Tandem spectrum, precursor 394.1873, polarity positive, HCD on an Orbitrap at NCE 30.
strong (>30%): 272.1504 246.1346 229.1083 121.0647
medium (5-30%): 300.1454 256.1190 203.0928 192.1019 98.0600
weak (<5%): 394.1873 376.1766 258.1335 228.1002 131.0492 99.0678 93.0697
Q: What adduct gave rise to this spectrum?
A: [M+H]+
Q: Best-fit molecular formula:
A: C21H23N5O3
Q: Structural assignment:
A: CC(Oc1ccccc1)C(=O)NCCn1nc(-c2cccnc2)n(C2CC2)c1=O
